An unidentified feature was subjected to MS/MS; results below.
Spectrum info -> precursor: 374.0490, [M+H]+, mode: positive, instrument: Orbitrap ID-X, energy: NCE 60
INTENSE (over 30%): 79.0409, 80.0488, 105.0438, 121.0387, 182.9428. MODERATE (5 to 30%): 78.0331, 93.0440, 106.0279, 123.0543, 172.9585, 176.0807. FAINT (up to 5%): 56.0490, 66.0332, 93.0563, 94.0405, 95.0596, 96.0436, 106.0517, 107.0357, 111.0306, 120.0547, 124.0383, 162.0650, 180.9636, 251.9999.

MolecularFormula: C17H16BrN3O2. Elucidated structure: CCC1=NN(C(=O)c2ccncc2)C(O)(c2ccc(Br)cc2)C1.
